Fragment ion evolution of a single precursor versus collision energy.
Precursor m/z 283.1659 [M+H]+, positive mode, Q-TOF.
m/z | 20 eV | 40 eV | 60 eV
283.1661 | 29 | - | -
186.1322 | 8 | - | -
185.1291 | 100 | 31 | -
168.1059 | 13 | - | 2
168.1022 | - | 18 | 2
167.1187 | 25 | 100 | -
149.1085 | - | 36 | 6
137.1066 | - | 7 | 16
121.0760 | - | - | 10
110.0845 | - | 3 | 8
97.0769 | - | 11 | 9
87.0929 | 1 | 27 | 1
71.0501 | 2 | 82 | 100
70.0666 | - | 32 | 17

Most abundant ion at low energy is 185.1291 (C9H17N2O2+); at high energy it is 71.0501 (C4H7O+).
Main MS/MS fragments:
185.1291 C9H17N2O2+, 168.1022 C9H14NO2+, 167.1187 C9H15N2O+, 149.1085 C9H13N2+, 137.1066 C8H13N2+, 121.0760 C7H9N2+, 97.0769 C5H9N2+, 87.0929 C4H11N2+
Formula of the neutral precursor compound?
C14H22N2O4
SMILES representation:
O=C(NCC1(NC(=O)C2CCCO2)CC1)C1CCCO1
